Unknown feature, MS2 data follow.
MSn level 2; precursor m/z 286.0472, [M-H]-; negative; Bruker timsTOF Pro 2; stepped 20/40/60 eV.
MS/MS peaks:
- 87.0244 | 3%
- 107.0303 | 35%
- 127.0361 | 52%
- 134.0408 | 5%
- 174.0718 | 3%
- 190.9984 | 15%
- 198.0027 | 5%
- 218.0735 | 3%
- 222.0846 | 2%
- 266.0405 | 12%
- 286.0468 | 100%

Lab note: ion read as [M-H]-, so M = 286.0472 + 1.0073 = 287.0545 Da.
There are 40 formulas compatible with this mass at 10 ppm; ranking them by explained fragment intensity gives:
C12H15FNO2PS -0.1 ppm, 100%
C11H11F2N3O2S +1.6 ppm, 100%
C14H10FN3OS +5.6 ppm, 99%
No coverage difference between C11H11F2N3O2S and C12H15FNO2PS was observed; formula = C11H11F2N3O2S (+1.6 ppm, RDBE 7).
Identify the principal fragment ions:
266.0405 C11H9FN3O2S-, loss of hydrogen fluoride (FH)
190.9984 C7H5F2O2S-, loss of C4H5N3
127.0361 C7H5F2-, loss of C4H5N3O2S
107.0303 C7H4F-, loss of C4H6FN3O2S
87.0244 C7H3-, loss of C4H7F2N3O2S
Fragment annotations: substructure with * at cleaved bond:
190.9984 *S(=O)(=O)c1cc(F)c(C)cc1F
127.0361 *c1cc(F)c(C)cc1F
Everything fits 2,5-difluoro-4-methyl-N-(3-methyl-1H-pyrazol-4-yl)benzene-1-sulfonamide, C11H11F2N3O2S, SMILES Cc1cc(F)c(S(=O)(=O)Nc2c[nH]nc2C)cc1F.
